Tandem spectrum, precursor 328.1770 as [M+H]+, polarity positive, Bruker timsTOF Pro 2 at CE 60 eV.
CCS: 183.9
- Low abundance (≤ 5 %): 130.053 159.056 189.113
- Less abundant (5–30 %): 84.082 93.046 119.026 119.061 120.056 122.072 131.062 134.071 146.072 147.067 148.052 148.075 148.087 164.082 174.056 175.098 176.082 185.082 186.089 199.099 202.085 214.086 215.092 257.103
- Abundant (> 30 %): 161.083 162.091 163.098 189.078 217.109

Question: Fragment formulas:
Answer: 217.109 C11H13N4O+; 189.078 C9H9N4O+; 175.098 C9H11N4+; 163.098 C8H11N4+; 161.083 C8H9N4+; 146.072 C8H8N3+; 134.071 C7H8N3+; 84.082 C5H10N+
Question: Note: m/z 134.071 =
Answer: C7H8N3+
Question: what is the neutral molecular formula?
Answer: C17H21N5O2
Question: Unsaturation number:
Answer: 10
Question: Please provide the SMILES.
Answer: Cc1nn(C)c2ncc(NC(=O)C3CC(=O)N(CC4CC4)C3)cc12
Question: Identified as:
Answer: 1-(cyclopropylmethyl)-N-{1,3-dimethyl-1H-pyrazolo[3,4-b]pyridin-5-yl}-5-oxopyrrolidine-3-carboxamide
